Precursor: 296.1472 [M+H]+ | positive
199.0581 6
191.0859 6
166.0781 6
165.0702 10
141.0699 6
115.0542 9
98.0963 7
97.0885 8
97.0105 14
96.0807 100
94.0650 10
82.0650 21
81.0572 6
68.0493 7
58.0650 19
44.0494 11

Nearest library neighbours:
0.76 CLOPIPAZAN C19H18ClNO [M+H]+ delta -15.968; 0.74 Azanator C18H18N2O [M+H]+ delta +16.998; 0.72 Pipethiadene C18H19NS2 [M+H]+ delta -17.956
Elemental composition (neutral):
C19H21NS
Assigned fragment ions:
165.0702 C13H9+, 115.0542 C9H7+, 97.0105 C5H5S+, 96.0807 C6H10N+, 94.0650 C6H8N+, 82.0650 C5H8N+, 58.0650 C3H8N+, 44.0494 C2H6N+
To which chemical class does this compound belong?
Cycloheptathiophenes
Functional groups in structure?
tertiary amine, benzene ring, thiophene
Which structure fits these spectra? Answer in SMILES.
CN1CCC(=C2c3ccccc3CCc3sccc32)CC1
Can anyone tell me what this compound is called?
Pizotifen
MS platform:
Orbitrap ID-X
Collision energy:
NCE 60
